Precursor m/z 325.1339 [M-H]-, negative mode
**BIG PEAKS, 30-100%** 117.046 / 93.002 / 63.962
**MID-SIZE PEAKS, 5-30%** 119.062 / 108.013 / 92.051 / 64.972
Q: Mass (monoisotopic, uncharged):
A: 326.1413
Q: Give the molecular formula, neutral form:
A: C14H22N4O3S
Q: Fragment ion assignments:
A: 119.062 C7H7N2-; 117.046 C7H5N2-; 108.013 C2H6NO2S-; 93.002 C2H5O2S-; 92.051 C6H6N-; 64.972 HO2S-; 63.962 O2S-
Q: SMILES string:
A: CCS(=O)(=O)NCC(=O)N1CCN(Cc2cccnc2)CC1
Q: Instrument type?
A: Bruker timsTOF Pro 2
Q: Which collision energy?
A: 60 eV
Q: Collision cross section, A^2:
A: 180.8
